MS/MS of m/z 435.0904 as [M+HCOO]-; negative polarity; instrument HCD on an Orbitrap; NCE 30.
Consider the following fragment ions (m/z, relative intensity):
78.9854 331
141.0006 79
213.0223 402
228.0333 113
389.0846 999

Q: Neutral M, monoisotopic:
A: 390.0919
Q: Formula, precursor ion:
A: C16H23N2O8S2-
Q: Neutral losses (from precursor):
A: CH2O2 (formic acid from the adduct) to 389.0846
Q: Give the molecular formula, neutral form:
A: C15H22N2O6S2
Q: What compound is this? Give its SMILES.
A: CCOC(=O)c1cccc(S(=O)(=O)N2CCCC(NS(C)(=O)=O)C2)c1
